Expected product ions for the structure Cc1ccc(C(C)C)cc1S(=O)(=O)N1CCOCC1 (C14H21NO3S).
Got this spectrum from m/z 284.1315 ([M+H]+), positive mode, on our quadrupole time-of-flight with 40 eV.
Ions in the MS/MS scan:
+++ >30%	105.070 / 133.102
++ 5-30%	86.060 / 91.054 / 115.054 / 117.070 / 118.078 / 131.086
Collision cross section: 162.4
